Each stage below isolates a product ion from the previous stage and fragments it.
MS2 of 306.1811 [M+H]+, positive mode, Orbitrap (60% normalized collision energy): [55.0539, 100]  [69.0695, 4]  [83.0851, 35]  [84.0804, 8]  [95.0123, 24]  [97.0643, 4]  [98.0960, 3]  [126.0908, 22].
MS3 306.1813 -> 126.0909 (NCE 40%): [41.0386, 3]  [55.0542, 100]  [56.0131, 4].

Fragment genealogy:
C16H24N3O3+ -(C9H12N2O2)-> C7H12NO+
{"formula": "C16H23N3O3", "smiles": "CC1CCN(C(=O)N2CCN(C(=O)c3ccco3)CC2)CC1", "name": "1-(2-furoyl)-4-[(4-methyl-1-piperidinyl)carbonyl]piperazine"}
